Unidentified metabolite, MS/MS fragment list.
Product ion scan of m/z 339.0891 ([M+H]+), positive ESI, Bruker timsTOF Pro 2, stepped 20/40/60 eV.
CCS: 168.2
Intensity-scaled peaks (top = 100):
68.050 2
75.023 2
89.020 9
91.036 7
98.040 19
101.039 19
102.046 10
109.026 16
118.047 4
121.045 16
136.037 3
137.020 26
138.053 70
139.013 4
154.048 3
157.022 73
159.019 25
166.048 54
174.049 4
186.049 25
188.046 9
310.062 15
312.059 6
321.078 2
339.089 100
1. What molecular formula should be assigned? C14H15ClF4N2O
2. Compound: (3S,4S)-N-[2-(2-chloro-4-fluorophenyl)ethyl]-4-(trifluoromethyl)pyrrolidine-3-carboxamide
3. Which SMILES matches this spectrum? O=C(NCCc1ccc(F)cc1Cl)C1CNCC1C(F)(F)F
